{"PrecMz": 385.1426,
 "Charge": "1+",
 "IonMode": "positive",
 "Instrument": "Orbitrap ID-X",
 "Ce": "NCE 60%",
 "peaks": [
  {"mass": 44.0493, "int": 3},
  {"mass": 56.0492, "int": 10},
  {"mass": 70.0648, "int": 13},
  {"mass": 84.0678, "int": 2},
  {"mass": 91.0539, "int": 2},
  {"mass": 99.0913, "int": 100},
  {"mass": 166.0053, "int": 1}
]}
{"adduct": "[M+H]+", "formula": "C20H21ClN4O2", "smiles": "O=C(NCc1ccccc1)N1CCN(Cc2nc3cc(Cl)ccc3o2)CC1"}
